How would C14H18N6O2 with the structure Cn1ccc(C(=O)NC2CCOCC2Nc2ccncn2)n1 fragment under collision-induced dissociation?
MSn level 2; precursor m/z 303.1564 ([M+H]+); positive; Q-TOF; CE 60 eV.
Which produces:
idx	Product m/z	abundance (%)	assignment
1	109.040	100	C5H5N2O+
2	108.056	11	C5H6N3+
3	96.056	10	C4H6N3+
4	83.050	4	C5H7O+
5	95.061	4	C5H7N2+
6	122.072	4	C6H8N3+
7	132.057	4	C7H6N3+
8	79.030	3	C4H3N2+
CCS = 173.7
